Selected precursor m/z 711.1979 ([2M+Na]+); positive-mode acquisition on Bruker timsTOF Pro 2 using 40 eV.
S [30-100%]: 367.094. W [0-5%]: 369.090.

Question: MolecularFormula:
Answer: C17H17ClN4O2
